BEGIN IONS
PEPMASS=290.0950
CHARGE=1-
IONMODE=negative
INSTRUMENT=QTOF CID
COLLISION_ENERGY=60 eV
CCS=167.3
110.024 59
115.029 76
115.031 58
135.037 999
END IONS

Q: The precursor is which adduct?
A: [M-H]-
Q: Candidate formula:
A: C14H14FN3O3
Q: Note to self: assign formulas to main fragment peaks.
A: 135.037 C7H4FN2-; 115.029 C7H3N2-; 110.024 C5H4NO2-
Q: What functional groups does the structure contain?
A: ester, amide, methoxy, benzene ring, imidazole, aryl fluoride
Q: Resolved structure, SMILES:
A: COC(=O)C1(C(=O)NCc2nc3cc(F)ccc3[nH]2)CC1
Q: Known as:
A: methyl 1-{[(5-fluoro-1H-1,3-benzodiazol-2-yl)methyl]carbamoyl}cyclopropane-1-carboxylate
